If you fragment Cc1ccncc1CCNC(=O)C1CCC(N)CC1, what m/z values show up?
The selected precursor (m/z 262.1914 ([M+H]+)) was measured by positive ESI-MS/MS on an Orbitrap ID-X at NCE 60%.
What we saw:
137.1071 52 C8H13N2+
120.0804 999 C8H10N+
110.0598 28 C6H8NO+
108.0805 53 C7H10N+
107.0726 63 C7H9N+
83.0852 44 C6H11+
81.0696 92 C6H9+
55.0540 62 C4H7+
